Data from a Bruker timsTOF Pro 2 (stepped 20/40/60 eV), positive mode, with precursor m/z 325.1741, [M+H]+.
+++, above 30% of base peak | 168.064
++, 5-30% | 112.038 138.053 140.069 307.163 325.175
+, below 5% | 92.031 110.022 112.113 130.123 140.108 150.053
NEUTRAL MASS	324.1661
FRAGMENTS	307.163 C14H22F3N2O2+, 168.064 C6H9F3NO+, 140.069 C5H9F3N+, 138.053 C5H7F3N+, 112.038 C3H5F3N+
FORMULA	C14H23F3N2O3
GROUPS	amide; alcohol; tertiary amine; morpholine; trifluoromethyl
SMILES	CN(CC1(O)CCCC1)C(=O)C1COCCN1CC(F)(F)F
